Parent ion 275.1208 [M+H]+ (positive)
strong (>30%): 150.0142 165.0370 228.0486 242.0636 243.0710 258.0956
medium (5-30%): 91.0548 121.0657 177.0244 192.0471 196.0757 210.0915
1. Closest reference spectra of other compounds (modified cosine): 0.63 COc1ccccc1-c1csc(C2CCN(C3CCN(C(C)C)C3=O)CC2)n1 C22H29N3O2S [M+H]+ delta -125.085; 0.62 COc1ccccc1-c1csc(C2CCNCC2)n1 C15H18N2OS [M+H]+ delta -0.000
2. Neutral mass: 274.1140
3. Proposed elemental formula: C15H18N2OS
4. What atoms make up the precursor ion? C15H19N2OS+
5. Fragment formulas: 258.0956 C15H16NOS+; 243.0710 C14H13NOS+; 242.0636 C14H12NOS+; 228.0486 C13H10NOS+; 192.0471 C10H10NOS+; 177.0244 C9H7NOS+; 91.0548 C7H7+
6. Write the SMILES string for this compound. NC1(c2nc(-c3ccccc3OC)cs2)CCCC1
7. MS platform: Bruker timsTOF Pro 2
8. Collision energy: 40 eV
9. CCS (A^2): 160.7
